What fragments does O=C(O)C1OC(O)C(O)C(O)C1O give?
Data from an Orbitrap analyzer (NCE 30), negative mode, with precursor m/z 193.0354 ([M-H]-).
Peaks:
medium [5-30%]:
133.0134 [C4H5O5-] 103.0029 [C3H3O4-] 101.0237 [C4H5O3-] 95.0132 [C5H3O2-] 89.0237 [C3H5O3-] 73.0288 [C3H5O2-] 57.0340 [C3H5O-]
large [>30%]:
113.0237 [C5H5O3-] 85.0288 [C4H5O2-] 72.9925 [C2HO3-] 71.0132 [C3H3O2-] 59.0132 [C2H3O2-]
